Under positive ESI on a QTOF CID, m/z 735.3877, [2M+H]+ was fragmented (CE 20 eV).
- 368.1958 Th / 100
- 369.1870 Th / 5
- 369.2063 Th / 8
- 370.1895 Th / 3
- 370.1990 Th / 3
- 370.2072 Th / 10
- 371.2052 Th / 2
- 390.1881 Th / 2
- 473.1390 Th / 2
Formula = C21H25N3O3
Fragments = 368.1958 C21H26N3O3+
